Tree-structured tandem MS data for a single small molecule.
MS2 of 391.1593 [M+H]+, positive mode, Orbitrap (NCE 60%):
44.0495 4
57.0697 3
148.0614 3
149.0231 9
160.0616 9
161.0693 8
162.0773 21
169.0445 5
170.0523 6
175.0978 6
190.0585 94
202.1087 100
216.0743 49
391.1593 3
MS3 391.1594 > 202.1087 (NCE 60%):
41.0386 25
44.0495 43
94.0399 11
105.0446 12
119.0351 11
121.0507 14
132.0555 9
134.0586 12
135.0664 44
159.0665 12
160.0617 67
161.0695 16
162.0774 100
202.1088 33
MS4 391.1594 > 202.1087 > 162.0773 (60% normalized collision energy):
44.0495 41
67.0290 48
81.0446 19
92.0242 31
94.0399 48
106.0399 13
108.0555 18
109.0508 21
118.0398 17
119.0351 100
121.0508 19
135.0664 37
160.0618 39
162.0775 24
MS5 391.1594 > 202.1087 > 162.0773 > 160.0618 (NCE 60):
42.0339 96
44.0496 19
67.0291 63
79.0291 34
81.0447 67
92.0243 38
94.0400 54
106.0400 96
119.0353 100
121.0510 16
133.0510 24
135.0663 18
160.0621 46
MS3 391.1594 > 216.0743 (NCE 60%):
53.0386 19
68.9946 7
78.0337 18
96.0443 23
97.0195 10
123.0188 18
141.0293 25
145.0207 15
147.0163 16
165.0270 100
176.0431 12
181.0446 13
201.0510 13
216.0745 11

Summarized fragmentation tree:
C17H18F3N8+ -(C7H6F3N3)-> C10H12N5+ -(C3H4)-> C7H8N5+ -(H2)-> C7H6N5+
C17H18F3N8+ -(C8H9N5)-> C9H9F3N3+
FORMULA	C17H17F3N8
SMILES	FC(F)(F)c1ccnc(N2CCN(c3ncnc4c3ncn4C3CC3)CC2)n1
NAME	9-cyclopropyl-6-{4-[4-(trifluoromethyl)pyrimidin-2-yl]piperazin-1-yl}-9H-purine
